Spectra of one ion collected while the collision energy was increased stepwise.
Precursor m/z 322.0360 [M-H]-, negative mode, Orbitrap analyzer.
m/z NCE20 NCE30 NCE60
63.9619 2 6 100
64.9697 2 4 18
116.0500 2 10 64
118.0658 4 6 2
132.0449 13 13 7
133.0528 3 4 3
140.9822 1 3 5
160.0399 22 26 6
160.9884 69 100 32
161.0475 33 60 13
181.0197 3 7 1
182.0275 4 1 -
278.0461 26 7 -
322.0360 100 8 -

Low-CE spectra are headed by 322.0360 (C12H11F3NO4S-); high-CE spectra are headed by 63.9619 (O2S-).
Based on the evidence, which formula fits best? C12H12F3NO4S. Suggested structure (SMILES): O=C(O)c1ccc2c(c1)CCN2S(=O)(=O)CCC(F)(F)F.
